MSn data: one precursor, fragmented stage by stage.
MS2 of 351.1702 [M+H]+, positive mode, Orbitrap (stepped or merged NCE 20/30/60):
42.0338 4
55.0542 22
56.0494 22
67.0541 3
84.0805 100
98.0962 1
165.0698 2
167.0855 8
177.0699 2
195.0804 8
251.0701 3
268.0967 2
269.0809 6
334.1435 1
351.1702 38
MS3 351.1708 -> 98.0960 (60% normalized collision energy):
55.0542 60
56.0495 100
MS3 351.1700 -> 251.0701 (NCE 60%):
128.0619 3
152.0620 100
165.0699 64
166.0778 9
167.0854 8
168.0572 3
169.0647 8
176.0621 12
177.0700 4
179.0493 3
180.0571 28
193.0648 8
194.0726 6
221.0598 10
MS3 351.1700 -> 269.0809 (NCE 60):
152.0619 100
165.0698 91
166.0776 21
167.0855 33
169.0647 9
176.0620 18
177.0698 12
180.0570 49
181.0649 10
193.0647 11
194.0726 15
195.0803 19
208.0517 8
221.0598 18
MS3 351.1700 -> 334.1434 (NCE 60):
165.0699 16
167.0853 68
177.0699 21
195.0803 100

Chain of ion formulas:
C21H23N2O3+ -(C5H12N2)-> C16H11O3+
C21H23N2O3+ -(H3N)-> C21H20NO3+
Based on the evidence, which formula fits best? C21H22N2O3. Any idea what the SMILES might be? COc1ccccc1-c1cccc2cc(C(=O)NC3CCNCC3)oc12.
